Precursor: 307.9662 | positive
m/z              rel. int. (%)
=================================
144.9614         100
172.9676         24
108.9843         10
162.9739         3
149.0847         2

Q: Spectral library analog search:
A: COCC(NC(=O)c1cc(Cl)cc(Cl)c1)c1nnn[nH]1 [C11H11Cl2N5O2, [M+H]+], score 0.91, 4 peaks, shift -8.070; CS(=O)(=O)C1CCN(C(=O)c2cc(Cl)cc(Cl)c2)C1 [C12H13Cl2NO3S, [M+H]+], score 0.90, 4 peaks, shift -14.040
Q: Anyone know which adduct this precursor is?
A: [M+H]+
Q: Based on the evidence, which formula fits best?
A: C9H7Cl2N3O3S
Q: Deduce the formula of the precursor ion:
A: C9H8Cl2N3O3S+
Q: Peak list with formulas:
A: 144.9614 C6H3Cl2+, 108.9843 C6H2Cl+
Q: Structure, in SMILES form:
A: Cc1nonc1NS(=O)(=O)c1cc(Cl)cc(Cl)c1
Q: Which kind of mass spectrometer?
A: Bruker timsTOF Pro 2
Q: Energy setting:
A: 40 eV
Q: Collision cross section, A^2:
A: 164.2
